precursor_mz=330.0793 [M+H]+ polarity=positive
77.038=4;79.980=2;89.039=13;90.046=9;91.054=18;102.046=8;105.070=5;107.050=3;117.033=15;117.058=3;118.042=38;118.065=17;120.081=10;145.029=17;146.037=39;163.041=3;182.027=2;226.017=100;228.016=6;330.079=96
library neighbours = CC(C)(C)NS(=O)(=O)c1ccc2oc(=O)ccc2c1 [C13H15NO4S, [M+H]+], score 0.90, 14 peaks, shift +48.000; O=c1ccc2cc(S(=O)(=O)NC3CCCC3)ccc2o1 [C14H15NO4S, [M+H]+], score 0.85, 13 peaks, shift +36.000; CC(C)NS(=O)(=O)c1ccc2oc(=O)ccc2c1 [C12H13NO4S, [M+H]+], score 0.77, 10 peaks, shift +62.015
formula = C17H15NO4S
precursor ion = C17H16NO4S+
fragments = 226.017 C9H8NO4S+, 146.037 C9H6O2+, 118.042 C8H6O+
diagnostic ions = 91.054 = benzyl/tropylium
groups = sulfonamide, benzene ring
smiles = CC(NS(=O)(=O)c1ccc2oc(=O)ccc2c1)c1ccccc1
instrument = Bruker timsTOF Pro 2
collision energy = 20/40/60 eV combined
ccs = 172.1
